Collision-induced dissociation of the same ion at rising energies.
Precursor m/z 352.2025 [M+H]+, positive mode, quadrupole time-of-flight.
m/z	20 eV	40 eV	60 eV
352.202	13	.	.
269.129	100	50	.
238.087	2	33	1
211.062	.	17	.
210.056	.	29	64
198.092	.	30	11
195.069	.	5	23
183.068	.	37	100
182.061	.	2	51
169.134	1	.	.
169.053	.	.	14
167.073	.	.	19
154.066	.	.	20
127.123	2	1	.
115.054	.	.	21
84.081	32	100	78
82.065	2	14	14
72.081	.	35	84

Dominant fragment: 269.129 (C16H17N2O2+) at low energy, 183.068 (C12H9NO+) at high energy.
{"formula": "C21H25N3O2", "smiles": "COc1ccc2ccccc2c1-c1cc(CN(C)C2CCNCC2)on1"}
